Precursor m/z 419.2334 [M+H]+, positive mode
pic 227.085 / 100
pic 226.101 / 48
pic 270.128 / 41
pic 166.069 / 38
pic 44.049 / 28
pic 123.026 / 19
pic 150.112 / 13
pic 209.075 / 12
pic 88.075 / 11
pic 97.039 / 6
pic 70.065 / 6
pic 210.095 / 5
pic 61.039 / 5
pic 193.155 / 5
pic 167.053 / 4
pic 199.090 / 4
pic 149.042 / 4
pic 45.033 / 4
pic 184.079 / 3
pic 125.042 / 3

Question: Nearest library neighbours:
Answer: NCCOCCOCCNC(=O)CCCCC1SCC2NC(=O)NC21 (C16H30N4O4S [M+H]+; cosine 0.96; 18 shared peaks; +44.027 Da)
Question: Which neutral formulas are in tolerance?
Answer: C19H35F4O3P (+0.3 ppm), C23H31FN2O4 (-1.6 ppm), C18H34N4O5S (+2.7 ppm), C17H37Cl2FN4O2 (-3.9 ppm); 45 CHNOPSFCl formulas within 5 ppm
Question: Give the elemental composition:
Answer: C18H34N4O5S
Question: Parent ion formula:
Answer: C18H35N4O5S+
Question: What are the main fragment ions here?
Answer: 270.128 C12H20N3O2S+, 226.101 C10H16N3OS+, 209.075 C10H13N2OS+, 166.069 C9H12NS+, 150.112 C6H16NO3+, 123.026 C7H7S+, 88.075 C4H10NO+, 44.049 C2H6N+
Question: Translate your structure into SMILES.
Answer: NCCOCCOCCOCCNC(=O)CCCCC1SCC2NC(=O)NC21
Question: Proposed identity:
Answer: Biotin-PEG3-Amine
Question: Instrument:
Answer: Orbitrap ID-X
Question: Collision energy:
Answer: NCE 60
